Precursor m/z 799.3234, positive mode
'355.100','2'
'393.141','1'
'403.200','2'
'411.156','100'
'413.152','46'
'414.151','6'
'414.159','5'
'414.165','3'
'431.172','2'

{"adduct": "[2M+Na]+", "formula": "C20H25ClN4O2", "fragments": "411.156 C20H25ClN4NaO2+", "instrument": "Bruker timsTOF Pro 2", "collision_energy": "60 eV", "ccs": "286.4"}
